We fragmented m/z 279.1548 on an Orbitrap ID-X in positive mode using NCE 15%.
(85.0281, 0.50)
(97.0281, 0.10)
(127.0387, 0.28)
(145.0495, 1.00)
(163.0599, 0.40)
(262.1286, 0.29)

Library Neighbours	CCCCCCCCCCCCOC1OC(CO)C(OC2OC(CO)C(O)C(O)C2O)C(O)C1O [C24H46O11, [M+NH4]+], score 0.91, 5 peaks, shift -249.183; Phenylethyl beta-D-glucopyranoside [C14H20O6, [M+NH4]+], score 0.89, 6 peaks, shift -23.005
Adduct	[M+NH4]+
Candidate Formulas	C11H19NO6 (-1.0 ppm), C7H15F4N5O (-1.1 ppm), C9H19ClF3N3 (-3.8 ppm), C12H20FNO2S (+4.2 ppm); 7 CHNOPSFCl formulas within 5 ppm
Formula	C11H19NO6
Smiles	CC(C#N)C(C)OC1OC(CO)C(O)C(O)C1O
